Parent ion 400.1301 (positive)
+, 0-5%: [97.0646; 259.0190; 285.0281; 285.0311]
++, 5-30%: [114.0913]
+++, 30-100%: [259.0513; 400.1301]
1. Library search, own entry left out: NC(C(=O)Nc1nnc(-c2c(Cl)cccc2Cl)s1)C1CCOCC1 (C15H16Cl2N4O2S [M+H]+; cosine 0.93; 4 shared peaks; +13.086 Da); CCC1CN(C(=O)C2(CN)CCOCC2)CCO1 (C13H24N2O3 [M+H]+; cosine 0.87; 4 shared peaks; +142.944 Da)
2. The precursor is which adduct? [M+H]+
3. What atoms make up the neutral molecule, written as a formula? C18H20F3N3O2S
4. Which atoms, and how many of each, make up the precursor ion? C18H21F3N3O2S+
5. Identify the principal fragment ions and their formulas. 259.0513 C11H10F3N2S+; 114.0913 C6H12NO+; 97.0646 C6H9O+
6. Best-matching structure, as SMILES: NC(C(=O)Nc1ncc(Cc2ccc(C(F)(F)F)cc2)s1)C1CCOCC1
7. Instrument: Orbitrap ID-X
8. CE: NCE 20
